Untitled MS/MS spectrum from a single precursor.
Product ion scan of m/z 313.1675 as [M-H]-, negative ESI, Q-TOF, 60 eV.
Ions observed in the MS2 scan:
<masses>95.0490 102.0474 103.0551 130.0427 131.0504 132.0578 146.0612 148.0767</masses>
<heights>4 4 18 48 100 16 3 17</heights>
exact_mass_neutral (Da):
314.1743
Determine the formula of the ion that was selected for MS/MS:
C17H21N4O2-
Assign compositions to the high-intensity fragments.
148.0767 C9H10NO-; 132.0578 C7H6N3-; 131.0504 C9H7O-; 130.0427 C7H4N3-; 103.0551 C8H7-
Ion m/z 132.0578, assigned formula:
C7H6N3-
Neutral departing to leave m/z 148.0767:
C8H11N3O
Q: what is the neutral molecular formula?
C17H22N4O2
What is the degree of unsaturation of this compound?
9
Functional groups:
phenol, urea, benzene ring, pyrazole
What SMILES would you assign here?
Cc1cc(NC(=O)NC2CCc3c(O)cccc32)nn1C(C)C
Name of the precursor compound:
1-(4-hydroxy-2,3-dihydro-1H-inden-1-yl)-3-[5-methyl-1-(propan-2-yl)-1H-pyrazol-3-yl]urea
